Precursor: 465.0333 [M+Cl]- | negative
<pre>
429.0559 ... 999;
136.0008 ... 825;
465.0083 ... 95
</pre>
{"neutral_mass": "430.0633", "candidate_formulas": "C16H17ClF5N2O2P (+0.6 ppm), C17H20Cl2N4O3S (+1.4 ppm), C18H17F3N2O3S2 (+1.5 ppm), C14H16F5N4O2PS (-3.0 ppm), C10H17Cl2FN10O2S (+4.9 ppm); 166 CHNOPSFCl formulas within 5 ppm", "formula": "C18H17F3N2O3S2", "neutral_losses": "ClH (hydrogen chloride) to 429.0559", "groups": "sulfonamide, benzene ring, thiophene, trifluoromethyl", "smiles": "Cc1sc(-c2cc(C(F)(F)F)on2)cc1S(=O)(=O)NCC(C)c1ccccc1", "instrument": "Orbitrap ID-X", "collision_energy": "20% (normalized)"}
